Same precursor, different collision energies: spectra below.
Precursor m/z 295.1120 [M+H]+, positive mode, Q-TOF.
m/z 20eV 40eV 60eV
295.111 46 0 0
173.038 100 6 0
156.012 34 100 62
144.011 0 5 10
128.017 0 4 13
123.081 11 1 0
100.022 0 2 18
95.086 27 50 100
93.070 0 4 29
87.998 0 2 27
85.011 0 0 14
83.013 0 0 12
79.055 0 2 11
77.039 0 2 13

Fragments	156.012 C6H6NO2S+, 128.017 C5H6NOS+, 123.081 C8H11O+, 100.022 C4H6NS+, 95.086 C7H11+, 93.070 C7H9+, 79.055 C6H7+, 77.039 C6H5+
Formula	C14H18N2O3S
Smiles	Cc1nc(CNC(=O)CC2=CCCCC2)sc1C(=O)O
